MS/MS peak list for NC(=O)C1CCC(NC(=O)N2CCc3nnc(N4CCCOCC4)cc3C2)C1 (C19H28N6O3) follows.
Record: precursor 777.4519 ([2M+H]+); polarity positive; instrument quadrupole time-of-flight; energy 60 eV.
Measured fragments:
389.229:999 235.155:101
